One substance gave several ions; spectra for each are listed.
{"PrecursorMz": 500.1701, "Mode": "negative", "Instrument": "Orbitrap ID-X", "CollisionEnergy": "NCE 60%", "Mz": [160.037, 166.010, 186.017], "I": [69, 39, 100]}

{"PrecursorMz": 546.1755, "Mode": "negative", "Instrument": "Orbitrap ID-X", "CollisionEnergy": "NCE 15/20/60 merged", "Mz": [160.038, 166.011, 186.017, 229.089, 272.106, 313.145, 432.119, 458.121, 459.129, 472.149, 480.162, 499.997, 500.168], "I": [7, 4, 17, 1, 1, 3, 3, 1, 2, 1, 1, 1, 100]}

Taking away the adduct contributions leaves 501.1774 from 500.1701 as [M-H]-, 501.1773 from 546.1755 as [M+HCOO]-.
Formula: C28H22F3N5O
Fragments: from the [M-H]- precursor, 166.010 C8H2F2NO-; 160.037 C7H5F3N-
Name: FGFR1/DDR2 inhibitor 1
Smiles: N(C(=O)c1ccc(C)c(-c2ccc3c(-c4cnn(C5CC5)c4)n[nH]c3c2)c1)c1cccc(C(F)(F)F)c1
